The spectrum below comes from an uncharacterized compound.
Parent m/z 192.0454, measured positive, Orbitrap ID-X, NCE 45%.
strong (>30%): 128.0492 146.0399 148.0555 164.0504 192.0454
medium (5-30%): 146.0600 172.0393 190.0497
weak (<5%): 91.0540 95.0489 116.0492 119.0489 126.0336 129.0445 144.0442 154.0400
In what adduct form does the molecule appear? [M+H]+
Neutral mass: 191.0383
Annotated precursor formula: C10H7FNO2+
Base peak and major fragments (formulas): 172.0393 C10H6NO2+, 164.0504 C9H7FNO+, 148.0555 C9H7FN+, 146.0399 C9H5FN+, 128.0492 C9H6N+
Can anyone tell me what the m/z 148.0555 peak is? C9H7FN+
Which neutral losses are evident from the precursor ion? FH (hydrogen fluoride) to 172.0393, CO (carbon monoxide) to 164.0504, CO2 (carbon dioxide) to 148.0555, CH2O2 (formic acid (or H2O + CO)) to 146.0399
Anyone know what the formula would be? C10H6FNO2
2D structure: O=C(O)c1cnc2c(F)cccc2c1
